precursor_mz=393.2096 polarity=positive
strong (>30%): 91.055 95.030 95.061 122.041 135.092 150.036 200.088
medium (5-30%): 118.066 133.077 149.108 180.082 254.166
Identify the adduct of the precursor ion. [M+H]+
Exact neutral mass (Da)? 392.2012
Best-fit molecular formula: C23H25FN4O
Which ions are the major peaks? 200.088 C13H11FN+; 150.036 C8H5FNO+; 149.108 C9H13N2+; 122.041 C7H5FN+; 95.030 C6H4F+
Proposed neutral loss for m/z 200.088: C10H15N3O
Which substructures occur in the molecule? amide, tertiary amine, benzene ring, pyrrolidine, pyrazole, aryl fluoride
What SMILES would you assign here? Cn1cc(CC2CCN(C(C(=O)Nc3ccc(F)cc3)c3ccccc3)C2)cn1
MS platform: Bruker timsTOF Pro 2
CE: 60 eV
Collision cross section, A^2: 194.2
